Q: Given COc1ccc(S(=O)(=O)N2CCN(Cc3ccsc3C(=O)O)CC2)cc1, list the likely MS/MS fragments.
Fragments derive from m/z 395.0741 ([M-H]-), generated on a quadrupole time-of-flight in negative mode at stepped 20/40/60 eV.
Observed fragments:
peaks = [(395.076, 0.074), (351.085, 1.000), (319.060, 0.139), (184.007, 0.075), (171.012, 0.801), (155.988, 0.089), (138.038, 0.074), (107.050, 0.094)]
CCS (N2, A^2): 181.3
